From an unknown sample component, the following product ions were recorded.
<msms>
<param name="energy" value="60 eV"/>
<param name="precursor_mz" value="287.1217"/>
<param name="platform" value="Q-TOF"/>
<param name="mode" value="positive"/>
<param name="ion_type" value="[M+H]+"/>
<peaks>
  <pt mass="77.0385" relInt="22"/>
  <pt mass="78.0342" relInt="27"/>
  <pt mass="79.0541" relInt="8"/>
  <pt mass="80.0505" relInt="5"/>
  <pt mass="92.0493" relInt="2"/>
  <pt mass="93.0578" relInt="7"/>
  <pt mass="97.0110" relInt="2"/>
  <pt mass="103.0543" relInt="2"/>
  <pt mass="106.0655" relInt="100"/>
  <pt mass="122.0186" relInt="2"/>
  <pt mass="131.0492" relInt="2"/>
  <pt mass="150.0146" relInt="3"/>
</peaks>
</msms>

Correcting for [M+H]+, the parent compound comes out at 287.1217 - 1.0073 = 286.1144 Da.
A 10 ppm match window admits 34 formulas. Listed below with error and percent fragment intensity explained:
C16H18N2OS +1.5 ppm, 100%
C13H19FN2O2S -2.5 ppm, 100%
C13H16F2N2O3 +5.3 ppm, 99%
C9H15FN8S +6.9 ppm, 99%
Fragment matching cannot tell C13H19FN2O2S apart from C16H18N2OS; the correct formula is C16H18N2OS (+1.5 ppm, RDBE 9).
Subformula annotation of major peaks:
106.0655 C7H8N+, loss of C9H11NOS
93.0578 C6H7N+, loss of C10H12NOS
80.0505 C5H6N+, loss of C11H13NOS
78.0342 C5H4N+, loss of C11H15NOS
77.0385 C6H5+, loss of C10H14N2OS
Bond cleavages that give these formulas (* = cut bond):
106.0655 *CCc1cccnc1
93.0578 *Cc1cccnc1
80.0505 *c1cccnc1
78.0342 *c1cccnc1
Spectrum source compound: Cc1ccc(C2CC2C(=O)NCCc2cccnc2)s1, C16H18N2OS.
Any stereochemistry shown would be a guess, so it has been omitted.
